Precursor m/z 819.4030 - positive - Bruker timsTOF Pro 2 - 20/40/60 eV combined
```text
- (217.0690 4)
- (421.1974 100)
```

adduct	[2M+Na]+
formula	C20H26N6O3
